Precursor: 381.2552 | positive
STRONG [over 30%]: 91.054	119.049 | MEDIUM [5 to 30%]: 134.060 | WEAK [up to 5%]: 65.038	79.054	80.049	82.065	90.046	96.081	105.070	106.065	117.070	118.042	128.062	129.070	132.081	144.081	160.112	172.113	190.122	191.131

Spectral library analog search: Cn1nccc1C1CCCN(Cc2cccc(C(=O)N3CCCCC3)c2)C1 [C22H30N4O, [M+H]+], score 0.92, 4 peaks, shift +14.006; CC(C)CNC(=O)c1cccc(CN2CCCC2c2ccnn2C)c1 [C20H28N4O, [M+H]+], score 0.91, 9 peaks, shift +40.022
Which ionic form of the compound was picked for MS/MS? [M+H]+
Determine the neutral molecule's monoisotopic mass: 380.2464
Formula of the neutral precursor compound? C24H32N2O2
Assign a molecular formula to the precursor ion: C24H33N2O2+
Determine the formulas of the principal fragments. 134.060 C8H8NO+; 132.081 C9H10N+; 119.049 C8H7O+; 118.042 C8H6O+; 106.065 C7H8N+; 91.054 C7H7+; 65.038 C5H5+
Rings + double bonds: 10
Enter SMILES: C1CCC(CO)(c2ccccc2)CN1Cc1cccc(C(=O)NCC(C)C)c1
MS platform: Bruker timsTOF Pro 2
Energy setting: 60 eV
Collision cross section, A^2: 199.9
